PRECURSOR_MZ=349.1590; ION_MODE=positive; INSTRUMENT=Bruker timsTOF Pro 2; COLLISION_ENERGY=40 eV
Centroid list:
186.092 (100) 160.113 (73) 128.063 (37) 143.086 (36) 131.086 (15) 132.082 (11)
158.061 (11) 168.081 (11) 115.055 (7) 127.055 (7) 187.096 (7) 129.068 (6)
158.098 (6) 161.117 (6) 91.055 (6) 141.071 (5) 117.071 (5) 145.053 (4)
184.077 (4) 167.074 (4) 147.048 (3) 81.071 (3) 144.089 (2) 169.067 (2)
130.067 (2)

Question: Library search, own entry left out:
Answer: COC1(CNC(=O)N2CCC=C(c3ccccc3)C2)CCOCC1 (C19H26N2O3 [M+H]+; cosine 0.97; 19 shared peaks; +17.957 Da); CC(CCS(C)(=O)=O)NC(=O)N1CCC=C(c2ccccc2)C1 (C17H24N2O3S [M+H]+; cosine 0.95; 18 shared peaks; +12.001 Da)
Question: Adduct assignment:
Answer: [M+H]+
Question: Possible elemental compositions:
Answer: C9H26FN6O3PS (+2.4 ppm), C18H24N2O3S (+2.8 ppm), C21H20F4 (+4.6 ppm), C20H22F2O3 (-5.7 ppm); 66 CHNOPSFCl formulas within 10 ppm
Question: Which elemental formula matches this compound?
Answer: C18H24N2O3S
Question: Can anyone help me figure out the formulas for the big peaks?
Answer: 186.092 C12H12NO+, 168.081 C12H10N+, 160.113 C11H14N+, 158.061 C10H8NO+, 143.086 C11H11+, 132.082 C9H10N+, 131.086 C10H11+, 128.063 C10H8+
Question: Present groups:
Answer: sulfone, urea, benzene ring
Question: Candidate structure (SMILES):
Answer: C1CC(CNC(=O)N2CCC=C(c3ccccc3)C2)CCS1(=O)=O
